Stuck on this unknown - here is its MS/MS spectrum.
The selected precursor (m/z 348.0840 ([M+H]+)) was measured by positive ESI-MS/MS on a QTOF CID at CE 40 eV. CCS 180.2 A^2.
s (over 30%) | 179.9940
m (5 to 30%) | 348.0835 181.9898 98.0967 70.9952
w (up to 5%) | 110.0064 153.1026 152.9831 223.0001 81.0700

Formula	C16H17N3O2S2
Groups	imide, urea, thiophene, thiazole
Smiles	O=C1NC2(CCCCC2)C(=O)N1Cc1csc(-c2cccs2)n1
